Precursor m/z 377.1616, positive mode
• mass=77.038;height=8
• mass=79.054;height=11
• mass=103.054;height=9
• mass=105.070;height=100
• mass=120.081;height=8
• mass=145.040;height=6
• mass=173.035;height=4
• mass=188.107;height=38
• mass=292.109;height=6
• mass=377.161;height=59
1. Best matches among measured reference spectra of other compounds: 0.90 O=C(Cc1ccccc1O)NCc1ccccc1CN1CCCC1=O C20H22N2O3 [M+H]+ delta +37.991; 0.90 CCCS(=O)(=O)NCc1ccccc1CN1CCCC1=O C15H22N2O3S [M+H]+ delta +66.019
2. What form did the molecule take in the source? [M+H]+
3. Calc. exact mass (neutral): 376.1535
4. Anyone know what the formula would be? C21H20N4O3
5. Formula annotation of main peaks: 292.109 C17H14N3O2+; 188.107 C12H14NO+; 145.040 C8H5N2O+; 120.081 C8H10N+; 105.070 C8H9+; 103.054 C8H7+; 79.054 C6H7+; 77.038 C6H5+
6. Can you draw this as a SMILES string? O=C(NCc1cccc(CN2CCCC2=O)c1)c1n[nH]c2ccccc2c1=O
7. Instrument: Bruker timsTOF Pro 2
8. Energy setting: 20/40/60 eV combined
9. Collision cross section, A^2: 183.5
